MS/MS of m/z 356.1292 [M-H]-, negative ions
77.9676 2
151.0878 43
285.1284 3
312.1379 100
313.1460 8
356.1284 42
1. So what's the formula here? C15H23N3O5S
2. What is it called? 2-(1-{[1-(oxan-4-yl)-1H-pyrazol-4-yl]sulfonyl}piperidin-2-yl)acetic acid
3. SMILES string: O=C(O)CC1CCCCN1S(=O)(=O)c1cnn(C2CCOCC2)c1
4. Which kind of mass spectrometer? Bruker timsTOF Pro 2
5. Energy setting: 20/40/60 eV combined
6. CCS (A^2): 188.3
